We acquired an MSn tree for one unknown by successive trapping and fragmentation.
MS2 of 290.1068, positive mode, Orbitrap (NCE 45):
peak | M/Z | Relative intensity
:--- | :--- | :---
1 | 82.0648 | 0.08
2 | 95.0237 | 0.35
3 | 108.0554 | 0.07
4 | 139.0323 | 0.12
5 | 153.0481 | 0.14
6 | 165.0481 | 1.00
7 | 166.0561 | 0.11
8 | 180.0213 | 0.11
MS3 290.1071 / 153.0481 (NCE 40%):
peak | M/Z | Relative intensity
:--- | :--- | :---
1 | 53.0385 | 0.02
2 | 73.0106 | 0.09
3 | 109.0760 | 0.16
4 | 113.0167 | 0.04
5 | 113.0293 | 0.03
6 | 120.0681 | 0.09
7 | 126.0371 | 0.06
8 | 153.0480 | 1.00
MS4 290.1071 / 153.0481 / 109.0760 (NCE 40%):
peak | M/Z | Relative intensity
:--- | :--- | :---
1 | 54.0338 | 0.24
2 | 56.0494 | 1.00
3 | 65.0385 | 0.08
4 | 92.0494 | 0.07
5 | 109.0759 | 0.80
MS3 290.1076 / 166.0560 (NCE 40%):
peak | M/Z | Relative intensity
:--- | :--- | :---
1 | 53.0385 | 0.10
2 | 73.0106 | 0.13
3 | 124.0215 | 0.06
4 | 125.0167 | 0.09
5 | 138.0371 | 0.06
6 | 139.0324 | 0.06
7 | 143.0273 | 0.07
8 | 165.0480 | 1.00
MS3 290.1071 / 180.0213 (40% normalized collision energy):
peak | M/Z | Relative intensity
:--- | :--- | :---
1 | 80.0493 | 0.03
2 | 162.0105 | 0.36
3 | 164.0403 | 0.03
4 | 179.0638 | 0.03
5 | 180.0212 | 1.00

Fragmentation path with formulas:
C13H16N5OS+, minus C6H7N3O gives C7H9N2S+, minus CS gives C6H9N2+
C13H16N5OS+, minus C5H6N3O gives C8H10N2S+
Q: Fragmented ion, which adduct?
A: [M+H]+
Q: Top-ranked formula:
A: C13H15N5OS
Q: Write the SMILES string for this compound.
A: c1(C)nc2sc(C)cn2c1CN(C)C(=O)c1cn[nH]c1
